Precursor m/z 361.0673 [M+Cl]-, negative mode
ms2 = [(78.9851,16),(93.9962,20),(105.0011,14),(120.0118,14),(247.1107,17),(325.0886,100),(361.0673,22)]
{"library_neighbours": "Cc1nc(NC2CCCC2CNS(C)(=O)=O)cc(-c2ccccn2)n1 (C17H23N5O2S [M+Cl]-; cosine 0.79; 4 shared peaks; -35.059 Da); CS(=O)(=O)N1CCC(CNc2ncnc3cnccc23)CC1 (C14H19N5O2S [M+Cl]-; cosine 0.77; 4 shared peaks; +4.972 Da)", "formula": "C11H22N2O5S2", "neutral_losses": "ClH (hydrogen chloride) to 325.0886", "smiles": "COC1(CNS(=O)(=O)C2CC2)CCN(S(C)(=O)=O)CC1", "instrument": "Orbitrap ID-X", "collision_energy": "NCE 15/20/60 merged"}
